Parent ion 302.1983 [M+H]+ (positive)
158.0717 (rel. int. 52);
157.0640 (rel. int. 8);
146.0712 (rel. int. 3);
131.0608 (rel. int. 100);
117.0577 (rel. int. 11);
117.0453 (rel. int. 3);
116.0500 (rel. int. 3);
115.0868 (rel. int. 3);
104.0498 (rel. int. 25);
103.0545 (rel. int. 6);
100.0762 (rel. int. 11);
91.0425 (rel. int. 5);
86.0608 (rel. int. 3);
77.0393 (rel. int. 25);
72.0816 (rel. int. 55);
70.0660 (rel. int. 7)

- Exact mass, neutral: 301.1903
- Possible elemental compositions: C16H23N5O (+2.5 ppm), C10H25F2N5O3 (-5.1 ppm), C15H27NO5 (+7.0 ppm); 10 CHNOPSFCl formulas within 10 ppm
- Empirical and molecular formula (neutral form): C16H23N5O
- Mass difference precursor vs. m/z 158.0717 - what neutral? C7H16N2O
- Diagnostic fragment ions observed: 77.0393 = phenyl
- What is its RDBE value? 8
- What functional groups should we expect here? amide; tertiary amine; benzene ring
- SMILES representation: CCN(CC(=O)NC(C)C)Cc1ncnn1-c1ccccc1
- Which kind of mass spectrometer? Bruker timsTOF Pro 2
- Energy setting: 60 eV
- Collision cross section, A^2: 175.0
